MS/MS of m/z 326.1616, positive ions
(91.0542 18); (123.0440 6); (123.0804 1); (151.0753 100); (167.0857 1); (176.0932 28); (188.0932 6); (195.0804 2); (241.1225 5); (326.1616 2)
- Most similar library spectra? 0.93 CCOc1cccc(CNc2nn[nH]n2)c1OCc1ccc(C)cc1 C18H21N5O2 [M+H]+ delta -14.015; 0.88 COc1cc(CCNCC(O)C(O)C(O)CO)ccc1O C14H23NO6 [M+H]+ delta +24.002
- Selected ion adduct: [M+H]+
- What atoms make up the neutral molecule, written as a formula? C17H19N5O2
- Interpreted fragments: 176.0932 C8H10N5+; 151.0753 C9H11O2+; 91.0542 C7H7+
- Do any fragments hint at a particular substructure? 91.0542 = benzyl/tropylium
- IHD? 11
- Identify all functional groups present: benzene ring
- Annotation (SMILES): c1ccccc1COc1c(CNc2nn[nH]n2)cccc1OCC
- Name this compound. N-[2-(benzyloxy)-3-ethoxybenzyl]-1H-tetrazol-5-amine
- Instrument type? Orbitrap ID-X
- Energy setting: NCE 20
